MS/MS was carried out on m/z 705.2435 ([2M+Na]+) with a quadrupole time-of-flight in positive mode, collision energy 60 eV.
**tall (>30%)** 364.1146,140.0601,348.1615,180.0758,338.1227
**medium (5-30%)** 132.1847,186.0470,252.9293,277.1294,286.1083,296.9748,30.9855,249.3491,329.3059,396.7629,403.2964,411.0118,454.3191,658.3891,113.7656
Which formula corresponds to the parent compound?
C19H19NO5
What's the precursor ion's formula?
C38H38N2NaO10+
For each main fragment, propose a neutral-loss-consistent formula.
364.1146 C19H19NNaO5+; 286.1083 C16H16NO4+
Groups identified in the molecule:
carboxylic acid; amide; benzene ring
Resolved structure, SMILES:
O=C(O)c1ccccc1-c1ccccc1C(=O)NCC1COCCO1
